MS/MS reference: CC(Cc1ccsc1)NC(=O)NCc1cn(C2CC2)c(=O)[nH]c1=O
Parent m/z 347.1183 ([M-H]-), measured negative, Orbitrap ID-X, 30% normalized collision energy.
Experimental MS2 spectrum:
S, 30-100%: 41.9981 108.0448 180.0769 261.1065
